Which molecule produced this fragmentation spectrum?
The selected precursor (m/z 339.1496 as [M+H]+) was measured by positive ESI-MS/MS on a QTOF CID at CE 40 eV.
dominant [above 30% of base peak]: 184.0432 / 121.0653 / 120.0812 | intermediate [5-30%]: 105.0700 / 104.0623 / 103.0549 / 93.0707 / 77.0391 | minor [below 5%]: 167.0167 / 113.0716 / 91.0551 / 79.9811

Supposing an [M+H]+ ion, M works out to 339.1496 - 1.0073 = 338.1423 Da.
For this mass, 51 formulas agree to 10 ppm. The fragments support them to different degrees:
C20H19FN2O2 -2.2 ppm, 99%
C15H22N4O3S +3.1 ppm, 100%
C16H15FN8 +5.8 ppm, 99%
C9H23N8O2PS +6.2 ppm, 100%
The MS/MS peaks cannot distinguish C15H22N4O3S from C9H23N8O2PS. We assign C15H22N4O3S (+3.1 ppm error, RDBE 7).
Given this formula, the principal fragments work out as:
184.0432 C8H10NO2S+, loss of C7H13N3O
167.0167 C8H7O2S+, loss of C7H16N4O
113.0716 C5H9N2O+, loss of C10H14N2O2S
105.0700 C8H9+, loss of C7H14N4O3S
104.0623 C8H8+, loss of C7H15N4O3S
103.0549 C8H7+, loss of C7H16N4O3S
91.0551 C7H7+, loss of C8H16N4O3S; benzyl/tropylium
79.9811 H2NO2S+, loss of C15H21N3O
77.0391 C6H5+, loss of C9H18N4O3S; phenyl
Putative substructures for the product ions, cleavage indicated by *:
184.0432 *C(C)c1ccc(S(N)(=O)=O)cc1
167.0167 *C(C)c1ccc(S(*)(=O)=O)cc1
113.0716 *c1nc(CCC)no1
105.0700 *c1ccc(C(*)C)cc1
Structure: CCCc1noc(CN(C)C(C)c2ccc(S(N)(=O)=O)cc2)n1 (C15H22N4O3S).
